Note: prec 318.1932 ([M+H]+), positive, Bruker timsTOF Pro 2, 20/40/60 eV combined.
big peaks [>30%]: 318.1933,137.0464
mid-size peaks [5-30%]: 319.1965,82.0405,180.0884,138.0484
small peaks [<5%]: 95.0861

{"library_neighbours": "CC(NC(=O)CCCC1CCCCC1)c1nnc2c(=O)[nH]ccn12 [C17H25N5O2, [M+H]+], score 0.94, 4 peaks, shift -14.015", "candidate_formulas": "C16H23N5O2 (+2.4 ppm), C11H24ClN9 (+5.1 ppm), C15H27NO6 (+6.6 ppm), C13H27N5O2S (-8.3 ppm), C11H21F2N9 (-9.1 ppm); 15 CHNOPSFCl formulas within 10 ppm", "formula": "C16H23N5O2", "fragments": "180.0884 C7H10N5O+, 137.0464 C5H5N4O+", "smiles": "CC(NC(=O)CC1CCCCC1C)c1nnc2c(=O)[nH]ccn12"}
